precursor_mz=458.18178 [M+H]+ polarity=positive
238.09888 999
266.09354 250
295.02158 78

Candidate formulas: C25H23N5O4 (-1.1 ppm), C16H25FN9O4P (-1.3 ppm), C25H29ClFN3S (-2.1 ppm); 97 CHNOPSFCl formulas within 5 ppm
Chemical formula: C25H23N5O4
What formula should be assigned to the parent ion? C25H24N5O4+
Q: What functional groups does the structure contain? methoxy; benzene ring; pyrazole
Proposed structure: CCOc1ccc(-c2noc(Cn3ccn4nc(-c5ccccc5C)cc4c3=O)n2)cc1OC
Which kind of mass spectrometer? Orbitrap ID-X
CE: 30% (normalized)
